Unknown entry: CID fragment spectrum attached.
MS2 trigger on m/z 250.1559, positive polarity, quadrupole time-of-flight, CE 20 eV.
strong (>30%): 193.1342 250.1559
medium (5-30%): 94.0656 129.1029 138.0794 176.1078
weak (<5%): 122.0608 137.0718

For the [M+H]+ case the neutral comes to 250.1559 - 1.0073 = 249.1486 Da.
6 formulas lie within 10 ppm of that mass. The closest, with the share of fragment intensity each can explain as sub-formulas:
C10H20FN3O3 -1.0 ppm, 4%
C13H19N3O2 +3.6 ppm, 100%
C8H20ClN7 +7.0 ppm, 89%
In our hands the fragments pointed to C13H19N3O2: +3.6 ppm, RDBE 6.
Assigned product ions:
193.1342 C11H17N2O+, loss of C2H3NO
176.1078 C11H14NO+, loss of C2H6N2O
138.0794 C7H10N2O+, loss of C6H10NO
137.0718 C7H9N2O+, loss of C6H11NO
129.1029 C6H13N2O+, loss of C7H7NO
122.0608 C7H8NO+, loss of C6H12N2O
94.0656 C6H8N+, loss of C7H12N2O2
Likely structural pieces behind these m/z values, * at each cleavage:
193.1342 *C(NCc1ccn(C)c(=O)c1)C(*)(C)C
138.0794 *NCc1ccn(C)c(=O)c1
137.0718 *NCc1ccn(C)c(=O)c1
129.1029 *NC1C(=O)NCC1(C)C
Taken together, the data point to 4-{[(4,4-dimethyl-2-oxopyrrolidin-3-yl)amino]methyl}-1-methyl-1,2-dihydropyridin-2-one (C13H19N3O2; Cn1ccc(CNC2C(=O)NCC2(C)C)cc1=O).
